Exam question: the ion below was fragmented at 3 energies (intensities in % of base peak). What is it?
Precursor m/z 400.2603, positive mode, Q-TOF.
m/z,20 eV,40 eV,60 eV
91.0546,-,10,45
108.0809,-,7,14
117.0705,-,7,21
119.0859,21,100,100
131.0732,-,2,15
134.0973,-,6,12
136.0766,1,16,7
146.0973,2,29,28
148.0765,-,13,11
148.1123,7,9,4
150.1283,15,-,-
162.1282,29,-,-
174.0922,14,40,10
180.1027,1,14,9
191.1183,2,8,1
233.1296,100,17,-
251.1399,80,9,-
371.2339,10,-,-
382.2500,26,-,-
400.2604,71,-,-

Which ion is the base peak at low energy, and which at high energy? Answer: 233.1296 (C13H17N2O2+) and 119.0859 (C9H11+), respectively.
Q: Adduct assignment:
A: [M+H]+
Q: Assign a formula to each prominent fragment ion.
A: 382.2500 C23H32N3O2+, 251.1399 C13H19N2O3+, 233.1296 C13H17N2O2+, 180.1027 C10H14NO2+, 174.0922 C11H12NO+, 162.1282 C11H16N+, 150.1283 C10H16N+, 148.0765 C9H10NO+
Q: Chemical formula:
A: C23H33N3O3
Q: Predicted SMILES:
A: C1C2(CNC(C)=O)CC1(C(=O)N(C)Cc1ccc(CC)cc1)C1(CCNCC1)O2
